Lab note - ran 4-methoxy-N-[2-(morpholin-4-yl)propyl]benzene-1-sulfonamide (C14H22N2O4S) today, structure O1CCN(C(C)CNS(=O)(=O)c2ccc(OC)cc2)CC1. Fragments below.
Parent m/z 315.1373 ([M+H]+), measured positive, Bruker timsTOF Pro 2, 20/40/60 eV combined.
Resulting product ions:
77.0388[273] "C6H5+"
92.0259[159] "C6H4O+"
107.0496[256] "C7H7O+"
114.0920[85] "C6H12NO+"
123.0446[156]
128.1077[452] "C7H14NO+"
171.0119[293] "C7H7O3S+"
315.1381[999] "C14H23N2O4S+"
Ion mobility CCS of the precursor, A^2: 169.7
